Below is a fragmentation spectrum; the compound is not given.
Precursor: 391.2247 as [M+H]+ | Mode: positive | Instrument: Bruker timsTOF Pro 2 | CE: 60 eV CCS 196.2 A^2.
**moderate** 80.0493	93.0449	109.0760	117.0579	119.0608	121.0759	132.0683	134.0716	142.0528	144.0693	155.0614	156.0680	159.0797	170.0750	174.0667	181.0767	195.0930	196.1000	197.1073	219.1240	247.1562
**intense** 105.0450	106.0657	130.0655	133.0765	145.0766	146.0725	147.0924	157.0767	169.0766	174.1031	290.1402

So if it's [M+H]+, the molecule itself is 391.2247 - 1.0073 = 390.2174 Da.
Taking C22H26N6O from the 64 candidates at 10 ppm (+1.6 ppm error, RDBE 13).
Diagnostic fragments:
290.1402 C17H16N5+, loss of C5H11NO
174.1031 C10H12N3+, loss of C12H15N3O
169.0766 C11H9N2+, loss of C11H18N4O
157.0767 C10H9N2+, loss of C12H18N4O
147.0924 C9H11N2+, loss of C13H16N4O
146.0725 C8H8N3+, loss of C14H19N3O
145.0766 C9H9N2+, loss of C13H18N4O
133.0765 C8H9N2+, loss of C14H18N4O
105.0450 C6H5N2+, loss of C16H22N4O
Suggested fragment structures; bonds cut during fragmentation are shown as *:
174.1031 *c1nc(C)c(C)c(N2CCC(*)C2)n1
157.0767 *C(*)Nc1ccnc2ccccc12
145.0766 *Nc1ccnc2ccccc12
105.0450 *c1nc(*)c(C)c(C)n1
The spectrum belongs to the C22H26N6O compound C1(Nc2ccnc3ccccc23)CCN(c2nc(C(=O)N(C)C)nc(C)c2C)C1.
